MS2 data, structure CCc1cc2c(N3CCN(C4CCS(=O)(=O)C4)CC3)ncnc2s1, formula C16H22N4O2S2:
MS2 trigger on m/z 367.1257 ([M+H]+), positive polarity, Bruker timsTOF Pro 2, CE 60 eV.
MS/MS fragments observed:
BIG PEAKS, > 30 %: 179.0650, 191.0522, 206.0757, 232.0915
MID-SIZE PEAKS, 5–30 %: 163.0333, 164.0402, 165.0490, 217.0672
